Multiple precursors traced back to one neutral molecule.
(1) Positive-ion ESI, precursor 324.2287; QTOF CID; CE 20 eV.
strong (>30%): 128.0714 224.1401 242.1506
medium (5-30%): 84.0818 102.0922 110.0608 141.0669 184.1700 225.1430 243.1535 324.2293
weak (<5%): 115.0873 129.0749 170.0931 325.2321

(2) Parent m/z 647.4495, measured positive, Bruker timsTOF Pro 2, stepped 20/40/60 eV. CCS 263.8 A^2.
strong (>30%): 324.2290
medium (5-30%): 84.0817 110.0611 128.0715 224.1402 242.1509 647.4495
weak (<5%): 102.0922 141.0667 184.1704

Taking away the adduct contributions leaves 323.2214 from 324.2287 as [M+H]+, 323.2211 from 647.4495 as [2M+H]+.
Question: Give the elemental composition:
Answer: C17H29N3O3
Question: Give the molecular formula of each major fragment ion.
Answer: from the [M+H]+ precursor, 242.1506 C11H20N3O3+; 224.1401 C11H18N3O2+; 128.0714 C6H10NO2+; 110.0608 C6H8NO+; 84.0818 C5H10N+
Question: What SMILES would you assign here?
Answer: O=C1CC(CNC(=O)N2CCC(OC3CCCCC3)CC2)CN1
